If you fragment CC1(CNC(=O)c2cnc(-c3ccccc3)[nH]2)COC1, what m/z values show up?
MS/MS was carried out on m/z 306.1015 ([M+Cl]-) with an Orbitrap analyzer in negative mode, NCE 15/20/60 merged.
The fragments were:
Major:
143.0610,270.1248
Moderate:
240.1140
